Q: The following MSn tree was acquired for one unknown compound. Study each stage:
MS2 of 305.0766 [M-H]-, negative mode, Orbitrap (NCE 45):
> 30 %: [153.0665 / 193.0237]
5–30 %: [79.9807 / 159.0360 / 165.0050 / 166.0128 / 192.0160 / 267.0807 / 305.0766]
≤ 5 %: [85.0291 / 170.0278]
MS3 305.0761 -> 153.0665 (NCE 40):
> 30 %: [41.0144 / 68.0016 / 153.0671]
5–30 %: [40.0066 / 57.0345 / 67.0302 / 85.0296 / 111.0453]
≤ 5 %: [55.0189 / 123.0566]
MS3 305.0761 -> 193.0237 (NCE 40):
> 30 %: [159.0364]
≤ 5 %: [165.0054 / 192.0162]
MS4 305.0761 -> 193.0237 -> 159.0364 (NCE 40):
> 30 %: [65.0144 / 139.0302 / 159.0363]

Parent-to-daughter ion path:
C15H14FN2O2S- -(C6H8O2)-> C9H6FN2S- -(H2S)-> C9H4FN2-
Question: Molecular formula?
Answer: C15H15FN2O2S
Question: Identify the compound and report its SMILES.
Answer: CC1OCCC1C(=O)Nc1ncc(-c2ccc(F)cc2)s1
